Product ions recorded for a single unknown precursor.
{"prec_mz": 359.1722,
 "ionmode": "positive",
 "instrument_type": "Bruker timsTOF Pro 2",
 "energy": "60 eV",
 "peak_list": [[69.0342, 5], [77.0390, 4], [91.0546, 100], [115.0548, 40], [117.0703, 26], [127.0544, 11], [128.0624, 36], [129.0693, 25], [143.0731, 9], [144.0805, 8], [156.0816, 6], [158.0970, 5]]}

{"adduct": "[M+H]+", "precursor_ion": "C18H23N4O4+", "fragments": "144.0805 C10H10N+; 143.0731 C10H9N+; 129.0693 C10H9+; 128.0624 C10H8+; 127.0544 C10H7+; 117.0703 C9H9+; 115.0548 C9H7+; 91.0546 C7H7+", "diagnostic_ions": "77.0390 = phenyl", "formula": "C18H22N4O4", "smiles": "c1cccc(C2(CO)CN(C(=O)c3cn(C4COCC4OC)nn3)C2)c1"}
